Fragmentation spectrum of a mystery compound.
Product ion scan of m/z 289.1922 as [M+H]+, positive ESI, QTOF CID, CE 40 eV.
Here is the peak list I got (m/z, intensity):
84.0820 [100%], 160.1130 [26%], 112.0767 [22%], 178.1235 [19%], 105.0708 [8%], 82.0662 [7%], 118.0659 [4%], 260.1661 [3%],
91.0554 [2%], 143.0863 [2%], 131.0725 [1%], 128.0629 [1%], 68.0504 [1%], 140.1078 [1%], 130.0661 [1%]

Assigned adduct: [M+H]+. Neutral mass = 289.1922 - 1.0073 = 288.1849 Da.
13 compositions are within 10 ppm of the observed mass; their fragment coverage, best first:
C17H24N2O2 +4.0 ppm, 99%
C10H21FN8O +9.3 ppm, 97%
C10H24N8S +1.6 ppm, 70%
Tie-break: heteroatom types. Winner C17H24N2O2 (+4.0 ppm, RDBE 7); runner-up C10H21FN8O needs more element kinds.
Breaking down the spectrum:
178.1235 C11H16NO+, loss of C6H9NO
160.1130 C11H14N+, loss of C6H11NO2
112.0767 C6H10NO+, loss of C11H15NO
105.0708 C8H9+, loss of C9H16N2O2
84.0820 C5H10N+, loss of C12H15NO2
Fragment-to-structure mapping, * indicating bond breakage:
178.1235 *N1CC(C)OC(c2ccccc2)C1
112.0767 *C(=O)C1(C)CCNC1
105.0708 *CC(*)c1ccccc1
84.0820 *C1(C)CCNC1
Confirmed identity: 2-methyl-4-(3-methylpyrrolidine-3-carbonyl)-6-phenylmorpholine, C17H24N2O2, CC1CN(C(=O)C2(C)CCNC2)CC(c2ccccc2)O1
